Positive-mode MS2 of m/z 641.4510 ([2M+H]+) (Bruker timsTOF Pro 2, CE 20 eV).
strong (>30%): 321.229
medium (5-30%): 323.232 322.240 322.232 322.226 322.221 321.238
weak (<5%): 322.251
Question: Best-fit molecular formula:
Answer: C17H28N4O2
Question: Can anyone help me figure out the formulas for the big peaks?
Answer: 321.229 C17H29N4O2+
